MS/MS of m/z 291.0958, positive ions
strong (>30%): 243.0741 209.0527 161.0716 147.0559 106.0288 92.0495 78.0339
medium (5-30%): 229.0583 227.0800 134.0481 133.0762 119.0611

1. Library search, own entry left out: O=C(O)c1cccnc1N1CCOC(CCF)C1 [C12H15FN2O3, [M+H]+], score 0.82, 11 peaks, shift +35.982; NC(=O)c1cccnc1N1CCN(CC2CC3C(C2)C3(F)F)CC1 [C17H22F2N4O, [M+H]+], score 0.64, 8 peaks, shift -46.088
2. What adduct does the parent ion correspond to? [M+H]+
3. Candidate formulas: C8H19ClN2O7 (+1.5 ppm), C12H13F3N2O3 (+2.4 ppm), C8H15N6O4P (-2.5 ppm), C9H15ClN6O3 (-3.1 ppm), C7H16F2N4O4S (+8.6 ppm); 42 CHNOPSFCl formulas within 10 ppm
4. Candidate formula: C12H13F3N2O3
5. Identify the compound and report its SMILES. O=C(O)c1cccnc1N1CCOC(CC(F)(F)F)C1
6. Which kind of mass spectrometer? Bruker timsTOF Pro 2
7. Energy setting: 40 eV
8. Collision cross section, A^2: 156.8
